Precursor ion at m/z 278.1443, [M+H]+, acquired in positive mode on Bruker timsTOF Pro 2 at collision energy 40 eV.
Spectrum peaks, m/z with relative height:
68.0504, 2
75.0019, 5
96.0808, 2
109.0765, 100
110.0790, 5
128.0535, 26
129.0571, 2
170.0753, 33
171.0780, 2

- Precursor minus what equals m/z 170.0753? C6H8N2
- What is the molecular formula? C13H19N5S
- Candidate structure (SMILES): Cc1nc(CNc2nc(C3CCCC3)ns2)[nH]c1C
